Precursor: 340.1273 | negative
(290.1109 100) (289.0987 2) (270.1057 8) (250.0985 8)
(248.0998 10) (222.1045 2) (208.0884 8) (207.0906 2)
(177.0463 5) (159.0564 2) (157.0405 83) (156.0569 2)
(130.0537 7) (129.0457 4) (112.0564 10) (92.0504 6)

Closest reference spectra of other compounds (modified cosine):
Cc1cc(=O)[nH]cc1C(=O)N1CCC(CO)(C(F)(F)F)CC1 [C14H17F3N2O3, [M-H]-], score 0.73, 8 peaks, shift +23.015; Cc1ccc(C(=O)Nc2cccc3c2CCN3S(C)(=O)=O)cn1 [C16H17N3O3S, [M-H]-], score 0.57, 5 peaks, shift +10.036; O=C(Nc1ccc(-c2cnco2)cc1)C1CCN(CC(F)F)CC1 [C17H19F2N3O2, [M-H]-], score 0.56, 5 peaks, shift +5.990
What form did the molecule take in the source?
[M-H]-
Deduce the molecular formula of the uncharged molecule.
C16H18F3N3O2
Key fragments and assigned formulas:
290.1109 C15H14F2N3O-; 248.0998 C13H12F2N3-; 208.0884 C13H10N3-; 157.0405 C9H5N2O-; 130.0537 C8H6N2-; 129.0457 C8H5N2-; 92.0504 C6H6N-
Fragment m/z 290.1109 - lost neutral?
CH3FO
Deduced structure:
O=C(Cc1ccc2[nH]ncc2c1)N1CCC(CO)(C(F)(F)F)CC1
MS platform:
Bruker timsTOF Pro 2
CE:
40 eV
CCS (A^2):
166.1
